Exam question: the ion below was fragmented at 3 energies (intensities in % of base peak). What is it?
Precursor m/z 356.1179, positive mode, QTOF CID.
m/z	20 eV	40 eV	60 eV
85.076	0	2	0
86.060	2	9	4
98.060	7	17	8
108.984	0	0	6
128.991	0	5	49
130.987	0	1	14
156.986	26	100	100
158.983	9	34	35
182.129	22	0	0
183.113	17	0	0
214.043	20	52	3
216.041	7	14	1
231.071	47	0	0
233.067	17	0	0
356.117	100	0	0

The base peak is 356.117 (C16H20ClFN3O3+) when the collision energy is low and 156.986 (C7H3ClFO+) when it is high.
adduct: [M+H]+
formula: C16H19ClFN3O3
smiles: CC(CNC(=O)C1CCCC(=O)N1)NC(=O)c1ccc(F)cc1Cl
